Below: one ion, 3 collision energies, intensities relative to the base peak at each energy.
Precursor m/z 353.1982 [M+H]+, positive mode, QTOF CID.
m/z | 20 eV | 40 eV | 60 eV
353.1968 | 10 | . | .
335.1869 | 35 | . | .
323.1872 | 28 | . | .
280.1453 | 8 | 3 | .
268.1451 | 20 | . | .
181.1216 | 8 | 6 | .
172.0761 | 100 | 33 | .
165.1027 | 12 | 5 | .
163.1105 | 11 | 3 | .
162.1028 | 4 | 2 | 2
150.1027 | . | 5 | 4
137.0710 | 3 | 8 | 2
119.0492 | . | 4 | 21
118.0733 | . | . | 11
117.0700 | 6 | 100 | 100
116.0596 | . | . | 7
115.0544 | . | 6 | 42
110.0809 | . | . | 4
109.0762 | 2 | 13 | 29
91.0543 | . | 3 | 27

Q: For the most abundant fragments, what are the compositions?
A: 335.1869 C20H23N4O+, 323.1872 C19H23N4O+, 172.0761 C11H10NO+, 165.1027 C9H13N2O+, 109.0762 C6H9N2+, 91.0543 C7H7+
Q: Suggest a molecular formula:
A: C20H24N4O2
Q: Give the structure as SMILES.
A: Cc1ccc(-c2cnc(CNC3CCOC3c3cnn(C)c3C)o2)cc1
